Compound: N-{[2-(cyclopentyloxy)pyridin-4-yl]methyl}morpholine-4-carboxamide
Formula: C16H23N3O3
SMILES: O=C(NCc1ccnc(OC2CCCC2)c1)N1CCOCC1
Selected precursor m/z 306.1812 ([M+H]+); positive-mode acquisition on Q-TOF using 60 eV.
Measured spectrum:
63.0229 6 C5H3+
70.0287 12 C3H4NO+
70.0648 10 C4H8N+
78.0339 5 C5H4N+
80.0494 18 C5H6N+
88.0758 20 C4H10NO+
90.0340 21 C6H4N+
105.0451 19 C6H5N2+
106.0286 4 C6H4NO+
108.0445 3 C6H6NO+
109.0524 22 C6H7NO+
114.0551 3 C5H8NO2+
123.0558 8 C6H7N2O+
133.0401 100 C7H5N2O+
151.0508 93 C7H7N2O2+
CCS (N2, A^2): 177.8
